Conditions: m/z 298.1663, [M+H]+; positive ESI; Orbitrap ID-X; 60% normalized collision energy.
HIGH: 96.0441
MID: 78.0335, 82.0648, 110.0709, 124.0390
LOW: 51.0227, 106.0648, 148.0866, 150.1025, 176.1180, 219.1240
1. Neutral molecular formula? C16H19N5O
2. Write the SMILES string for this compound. O=C(c1ccccn1)N1CCC(c2nnc3n2CCC3)CC1
